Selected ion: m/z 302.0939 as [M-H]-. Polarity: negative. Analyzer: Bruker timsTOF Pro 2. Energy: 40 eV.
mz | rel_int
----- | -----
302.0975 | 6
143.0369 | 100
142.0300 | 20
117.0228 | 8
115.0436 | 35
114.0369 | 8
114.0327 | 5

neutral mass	303.1008
fragments	143.0369 C9H5NO-; 142.0300 C9H4NO-; 117.0228 C7H3NO-; 115.0436 C8H5N-; 114.0369 C8H4N-
formula	C18H13N3O2
rdbe	14
groups	amide, methoxy, nitrile, benzene ring, pyridine
smiles	COc1ccc2nc(C(=O)Nc3ccc(C#N)cc3)ccc2c1
